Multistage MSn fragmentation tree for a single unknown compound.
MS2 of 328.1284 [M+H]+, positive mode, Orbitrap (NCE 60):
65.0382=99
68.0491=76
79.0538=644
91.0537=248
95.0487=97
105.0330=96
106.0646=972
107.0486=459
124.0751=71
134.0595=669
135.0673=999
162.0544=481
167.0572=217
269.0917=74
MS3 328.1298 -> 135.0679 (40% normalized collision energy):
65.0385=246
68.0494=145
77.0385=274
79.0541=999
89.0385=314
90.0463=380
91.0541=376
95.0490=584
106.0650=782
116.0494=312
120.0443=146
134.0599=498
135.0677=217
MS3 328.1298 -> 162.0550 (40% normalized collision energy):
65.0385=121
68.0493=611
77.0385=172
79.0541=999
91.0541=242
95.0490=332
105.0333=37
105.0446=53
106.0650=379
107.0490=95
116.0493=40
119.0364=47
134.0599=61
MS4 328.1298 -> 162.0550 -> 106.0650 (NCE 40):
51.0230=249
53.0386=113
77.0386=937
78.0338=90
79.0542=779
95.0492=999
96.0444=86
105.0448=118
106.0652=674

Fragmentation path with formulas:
C17H18N3O4+ -(C9H9N2O3)-> C8H9NO+
C17H18N3O4+ -(C8H10N2O2)-> C9H8NO2+ -(C2O2)-> C7H8N+
- Chemical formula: C17H17N3O4
- Suggested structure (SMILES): NC(=O)COc1ccc(NC(=O)c2cc(C3CC3)[nH]c(=O)c2)cc1
